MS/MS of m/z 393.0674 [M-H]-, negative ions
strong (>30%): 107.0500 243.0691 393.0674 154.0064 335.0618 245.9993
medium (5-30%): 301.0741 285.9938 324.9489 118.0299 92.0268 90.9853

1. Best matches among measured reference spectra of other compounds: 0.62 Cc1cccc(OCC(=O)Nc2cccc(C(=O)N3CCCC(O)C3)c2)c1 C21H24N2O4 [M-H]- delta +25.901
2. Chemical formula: C18H19ClN2O4S
3. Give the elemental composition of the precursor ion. C18H18ClN2O4S-
4. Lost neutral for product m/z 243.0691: C4H6O4S
5. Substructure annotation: amide, aniline nitrogen, sulfonamide, benzene ring, aryl chloride
6. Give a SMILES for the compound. Cc1cccc(OCC(=O)Nc2ccc(Cl)c(N3CCCS3(=O)=O)c2)c1
7. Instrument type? Orbitrap ID-X, MSn scans merged into one pseudo-MS2
8. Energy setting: NCE 20/30/40/60 merged
